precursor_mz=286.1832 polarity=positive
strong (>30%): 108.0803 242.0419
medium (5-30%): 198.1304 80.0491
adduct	[M+H]+
formula	C14H27NO3Si
precursor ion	C14H28NO3Si+
fragments	198.1304 C10H20NOSi+; 108.0803 C7H10N+; 80.0491 C5H6N+
smiles	CC(C)OC(=O)C12CCCN1CC(O[Si](C)(C)C)C2
instrument	Orbitrap ID-X
collision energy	NCE 60%
